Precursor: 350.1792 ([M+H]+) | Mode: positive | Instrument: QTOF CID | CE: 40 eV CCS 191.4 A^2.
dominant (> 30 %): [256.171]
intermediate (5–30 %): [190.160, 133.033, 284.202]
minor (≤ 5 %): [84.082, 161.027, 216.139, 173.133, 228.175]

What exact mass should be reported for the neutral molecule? 349.1712. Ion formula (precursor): C19H28NO3S+. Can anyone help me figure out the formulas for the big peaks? 284.202 C19H26NO+; 256.171 C17H22NO+; 216.139 C14H18NO+; 190.160 C13H20N+; 161.027 C6H9O3S+; 133.033 C5H9O2S+; 84.082 C5H10N+. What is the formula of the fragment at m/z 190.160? C13H20N+. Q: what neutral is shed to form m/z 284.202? H2O2S. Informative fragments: 84.082 = tetrahydropyridinium (piperidine type). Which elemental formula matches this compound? C19H27NO3S. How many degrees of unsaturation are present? 7. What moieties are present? amide; benzene ring; piperidine. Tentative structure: Cc1cc(C)cc(C2CCN(C(=O)CC3CCS(=O)(=O)C3)CC2)c1. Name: 3-{2-[4-(3,5-dimethylphenyl)piperidin-1-yl]-2-oxoethyl}-1lambda6-thiolane-1,1-dione.
